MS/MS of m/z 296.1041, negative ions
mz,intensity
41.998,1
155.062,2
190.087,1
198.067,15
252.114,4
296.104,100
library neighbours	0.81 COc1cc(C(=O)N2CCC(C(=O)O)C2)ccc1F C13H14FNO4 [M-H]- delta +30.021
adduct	[M-H]-
neutral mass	297.1113
candidate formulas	C16H15N3O3 (+0.1 ppm), C8H16F5N3O3 (+0.7 ppm), C13H19ClF3NO (+2.2 ppm), C9H21ClN5O2P (-2.6 ppm), C12H19F3NO2P (+2.8 ppm); 16 CHNOPSFCl formulas within 5 ppm
formula	C16H15N3O3
neutral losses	CO2 (carbon dioxide) to 252.114
smiles	O=C(NCC1(C(=O)O)CC1)c1ccc(-c2ccccn2)nc1
instrument	Orbitrap ID-X
collision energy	NCE 20
